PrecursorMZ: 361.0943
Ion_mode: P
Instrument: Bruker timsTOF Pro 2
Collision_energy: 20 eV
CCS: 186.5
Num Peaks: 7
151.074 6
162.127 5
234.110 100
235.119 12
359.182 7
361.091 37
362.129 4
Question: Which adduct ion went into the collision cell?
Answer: [M+Na]+
Question: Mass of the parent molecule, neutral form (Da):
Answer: 338.1049
Question: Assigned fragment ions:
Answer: 234.110 C11H17NNaO3+; 151.074 C9H11O2+
Question: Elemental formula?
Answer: C14H18N4O4S
Question: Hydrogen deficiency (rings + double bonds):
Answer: 8
Question: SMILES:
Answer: COc1ccc(CN(CCO)C(=O)Nc2nncs2)c(OC)c1
